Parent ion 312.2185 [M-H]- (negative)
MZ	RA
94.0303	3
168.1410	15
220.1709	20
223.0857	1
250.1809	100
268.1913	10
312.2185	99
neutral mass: 313.2253
formula: C17H31NO4
precursor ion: C17H30NO4-
fragments: 268.1913 C15H26NO3-, 250.1809 C15H24NO2-, 220.1709 C14H22NO-, 168.1410 C10H18NO-
smiles: CC1CC(C(=O)NCC2(OCCO)CCOC2)CC(C)(C)C1
instrument: Bruker timsTOF Pro 2
collision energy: stepped 20/40 eV
ccs: 181.9
